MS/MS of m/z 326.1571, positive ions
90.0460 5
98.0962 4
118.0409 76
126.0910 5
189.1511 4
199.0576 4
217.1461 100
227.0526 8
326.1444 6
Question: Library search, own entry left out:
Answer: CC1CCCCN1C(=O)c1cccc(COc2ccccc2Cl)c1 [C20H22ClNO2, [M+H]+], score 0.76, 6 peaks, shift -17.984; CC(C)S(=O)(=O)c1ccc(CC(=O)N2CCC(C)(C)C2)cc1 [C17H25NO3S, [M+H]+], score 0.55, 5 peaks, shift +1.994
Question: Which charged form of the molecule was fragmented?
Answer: [M+H]+
Question: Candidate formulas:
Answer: C20H23NOS (-0.7 ppm), C7H19F4N7O3 (+3.9 ppm), C13H20FN7S (+4.1 ppm); 15 CHNOPSFCl formulas within 5 ppm
Question: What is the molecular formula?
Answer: C20H23NOS
Question: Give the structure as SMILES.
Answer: O=C(c1ccc(CSc2ccccc2)cc1)N1CCCCCC1
Question: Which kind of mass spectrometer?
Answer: Orbitrap ID-X
Question: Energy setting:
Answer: NCE 45%
